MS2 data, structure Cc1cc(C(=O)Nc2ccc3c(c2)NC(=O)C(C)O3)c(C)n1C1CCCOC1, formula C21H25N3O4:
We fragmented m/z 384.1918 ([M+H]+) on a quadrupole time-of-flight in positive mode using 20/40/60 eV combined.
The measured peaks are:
384.192 98
206.118 100
180.139 83
177.066 3
162.128 2
122.060 39
108.081 5
96.081 21
94.065 3
85.065 9
81.057 2
67.054 7
CCS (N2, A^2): 203.5
